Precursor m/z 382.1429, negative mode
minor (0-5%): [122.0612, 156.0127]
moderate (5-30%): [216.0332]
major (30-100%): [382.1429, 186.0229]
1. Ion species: [M-H]-
2. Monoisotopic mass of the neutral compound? 383.1515
3. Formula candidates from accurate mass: C14H23F2N3O7 (-0.6 ppm), C17H25N3O5S (-3.4 ppm), C15H19F2N7O3 (-4.1 ppm), C12H23ClFN7O4 (+4.6 ppm); 50 CHNOPSFCl formulas within 5 ppm
4. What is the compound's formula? C17H25N3O5S
5. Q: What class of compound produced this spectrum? Benzene and substituted derivatives / Benzenesulfonamides
6. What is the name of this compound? Veralipride
7. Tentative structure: C=CCN1CCCC1CNC(=O)c1cc(S(N)(=O)=O)cc(OC)c1OC
8. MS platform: Orbitrap ID-X
9. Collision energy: NCE 20
